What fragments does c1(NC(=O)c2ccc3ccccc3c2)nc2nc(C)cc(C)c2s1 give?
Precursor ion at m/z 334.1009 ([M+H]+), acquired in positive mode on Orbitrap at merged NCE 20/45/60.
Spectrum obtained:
- minor, up to 5%: 153.048; 127.054
- intermediate, 5 to 30%: 181.043; 155.061; 145.065
- dominant, over 30%: 334.101; 155.049
